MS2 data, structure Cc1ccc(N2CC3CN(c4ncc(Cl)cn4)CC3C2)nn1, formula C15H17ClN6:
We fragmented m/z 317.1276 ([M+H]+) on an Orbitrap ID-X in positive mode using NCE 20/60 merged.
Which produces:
big peaks [30-100%]: 317.127 [C15H18ClN6+]
mid-size peaks [5-30%]: 95.060 [C5H7N2+], 122.071 [C6H8N3+], 142.017 [C5H5ClN3+], 156.032 [C6H7ClN3+], 194.048 [C9H9ClN3+]
small peaks [0-5%]: 130.017 [C4H5ClN3+], 136.087 [C7H10N3+], 138.102 [C7H12N3+], 176.118 [C10H14N3+], 208.064 [C10H11ClN3+]
